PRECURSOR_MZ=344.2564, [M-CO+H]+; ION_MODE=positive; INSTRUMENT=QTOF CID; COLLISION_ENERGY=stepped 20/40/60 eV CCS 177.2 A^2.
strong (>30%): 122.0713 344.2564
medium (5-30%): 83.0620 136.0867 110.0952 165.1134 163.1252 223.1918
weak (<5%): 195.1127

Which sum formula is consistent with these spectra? C19H29N7O. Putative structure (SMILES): CN(C)CC1CC(O)CN1c1cc(NC2CC(Cn3ccnc3)C2)ncn1.
